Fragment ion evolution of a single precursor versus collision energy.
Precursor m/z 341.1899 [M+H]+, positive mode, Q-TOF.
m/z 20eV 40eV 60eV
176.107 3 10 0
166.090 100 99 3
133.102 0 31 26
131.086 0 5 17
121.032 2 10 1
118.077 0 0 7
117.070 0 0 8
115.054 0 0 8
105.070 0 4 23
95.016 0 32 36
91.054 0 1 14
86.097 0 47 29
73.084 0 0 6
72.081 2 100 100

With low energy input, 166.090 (C6H16NO2S+) is the prominent product ion; with high energy input, 72.081 (C4H10N+) is.
List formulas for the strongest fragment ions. 166.090 C6H16NO2S+; 133.102 C10H13+; 131.086 C10H11+; 105.070 C8H9+; 95.016 C2H7O2S+; 91.054 C7H7+; 86.097 C5H12N+; 72.081 C4H10N+
Formula: C17H28N2O3S
Annotated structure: CCN(C(=O)NCCc1ccc(C)cc1C)C(C)CS(C)(=O)=O
